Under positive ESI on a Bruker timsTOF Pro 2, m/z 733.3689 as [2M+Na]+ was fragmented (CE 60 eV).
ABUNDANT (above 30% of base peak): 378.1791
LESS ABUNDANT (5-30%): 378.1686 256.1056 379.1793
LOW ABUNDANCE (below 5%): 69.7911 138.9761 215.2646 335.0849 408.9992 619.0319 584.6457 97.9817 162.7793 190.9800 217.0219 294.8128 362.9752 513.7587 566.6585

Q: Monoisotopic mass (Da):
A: 355.1896
Q: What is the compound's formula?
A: C20H25N3O3
Q: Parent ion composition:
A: C40H50N6NaO6+
Q: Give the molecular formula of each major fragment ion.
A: 378.1791 C20H25N3NaO3+; 256.1056 C12H15N3NaO2+
Q: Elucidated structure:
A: COc1ncccc1NC(=O)N1CCC(Oc2c(C)cccc2C)CC1
